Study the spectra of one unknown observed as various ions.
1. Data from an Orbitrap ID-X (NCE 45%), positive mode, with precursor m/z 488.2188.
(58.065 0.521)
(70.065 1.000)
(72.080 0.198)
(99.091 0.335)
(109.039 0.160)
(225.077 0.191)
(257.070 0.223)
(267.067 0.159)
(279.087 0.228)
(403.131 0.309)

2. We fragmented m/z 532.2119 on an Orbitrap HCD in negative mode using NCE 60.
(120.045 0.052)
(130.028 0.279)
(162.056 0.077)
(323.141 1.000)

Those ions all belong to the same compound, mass 487.2115 from 488.2188 as [M+H]+, 487.2137 from 532.2119 as [M+HCOO]-.
- Composition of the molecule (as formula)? C26H26FN7O2
- Which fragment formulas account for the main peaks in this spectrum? from the [M+H]+ precursor, 403.131 C21H16FN6O2+; 279.087 C15H11N4O2+; 99.091 C5H11N2+; 70.065 C4H8N+; 58.065 C3H8N+
- What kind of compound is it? Diazinanes / Piperazines
- Tentative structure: C=CC(=O)Nc1cccc(Oc2nc(Nc3ccc(N4CCN(C)CC4)c(F)c3)nc3[nH]ccc23)c1
- Name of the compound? Avitinib
